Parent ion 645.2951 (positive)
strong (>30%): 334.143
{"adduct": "[2M+Na]+", "neutral_mass": "311.1533", "formula": "C16H22FNO4", "precursor_ion": "C32H44F2N2NaO8+", "instrument": "Bruker timsTOF Pro 2", "collision_energy": "40 eV", "ccs": "258.7"}
